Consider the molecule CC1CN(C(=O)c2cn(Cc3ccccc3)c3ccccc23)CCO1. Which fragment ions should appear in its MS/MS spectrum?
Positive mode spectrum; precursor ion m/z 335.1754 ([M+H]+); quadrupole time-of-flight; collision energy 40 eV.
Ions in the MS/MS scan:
70.029 (3), 91.055 (100), 128.071 (6), 206.097 (5), 234.092 (40)
Collision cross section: 180.8
